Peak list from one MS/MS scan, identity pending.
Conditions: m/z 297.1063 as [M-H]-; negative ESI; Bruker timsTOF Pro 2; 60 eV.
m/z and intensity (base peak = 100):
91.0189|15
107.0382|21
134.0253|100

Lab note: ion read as [M-H]-, so M = 297.1063 + 1.0073 = 298.1136 Da.
Taking C14H16F2N2O3 from the 38 candidates at 10 ppm (+2.3 ppm error, RDBE 7).
With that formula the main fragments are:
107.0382 C6H5NO-, loss of C8H10F2NO2
91.0189 C6H3O-, loss of C8H12F2N2O2
Pieces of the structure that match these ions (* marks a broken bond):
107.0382 *Nc1cccc(O*)c1
91.0189 *Oc1cccc(*)c1
Identified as O=C(CN1CCCC1=O)Nc1cccc(OCC(F)F)c1 (molecular formula C14H16F2N2O3).
